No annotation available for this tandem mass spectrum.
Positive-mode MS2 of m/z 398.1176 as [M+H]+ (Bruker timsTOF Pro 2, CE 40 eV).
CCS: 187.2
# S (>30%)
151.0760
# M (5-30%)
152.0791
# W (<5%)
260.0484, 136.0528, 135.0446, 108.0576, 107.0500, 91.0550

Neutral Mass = 397.1096
Diagnostic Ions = 107.0500 = hydroxybenzyl
Formula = C20H19N3O4S
Rdbe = 13
Groups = lactam; methoxy; benzene ring; thiazole
Smiles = O1CC(=O)Nc2cc(-c3csc(NCc4ccc(OC)c(OC)c4)n3)ccc21
Name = 6-(2-{[(3,4-dimethoxyphenyl)methyl]amino}-1,3-thiazol-4-yl)-3,4-dihydro-2H-1,4-benzoxazin-3-one
